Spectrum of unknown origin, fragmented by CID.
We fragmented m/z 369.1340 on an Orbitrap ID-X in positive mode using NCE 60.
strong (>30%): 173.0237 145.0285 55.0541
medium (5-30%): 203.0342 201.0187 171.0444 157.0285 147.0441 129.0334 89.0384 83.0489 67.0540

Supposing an [M+H-H2O]+ ion, M works out to 369.1340 + 17.0033 = 386.1373 Da.
Within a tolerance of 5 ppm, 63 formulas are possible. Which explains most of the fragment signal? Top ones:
C14H22N6O5S +0.1 ppm, 100%
C18H23FO8 -1.1 ppm, 97%
C21H22O7 +1.9 ppm, 100%
C19H24F2O4S +2.5 ppm, 100%
Tied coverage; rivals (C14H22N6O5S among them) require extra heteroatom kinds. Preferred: C21H22O7, +1.9 ppm, RDBE 11.
Annotated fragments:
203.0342 C11H7O4+, loss of C10H14O2
201.0187 C11H5O4+, loss of C10H16O2
173.0237 C10H5O3+, loss of C11H16O3
157.0285 C10H5O2+, loss of C11H16O4
83.0489 C5H7O+, loss of C16H14O5
67.0540 C5H7+, loss of C16H14O6
55.0541 C4H7+, loss of C17H14O6
Structural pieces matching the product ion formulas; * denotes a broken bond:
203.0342 *Oc1c2occc2cc2ccc(=O)oc12
201.0187 *Oc1c2occc2cc2ccc(=O)oc12
83.0489 *C(=O)C(C)=CC
55.0541 *C(C)=CC
The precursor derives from Tomasin (C21H22O7), SMILES CC=C(C)C(=O)OC(COc1c2occc2cc2ccc(=O)oc12)C(C)(C)O.
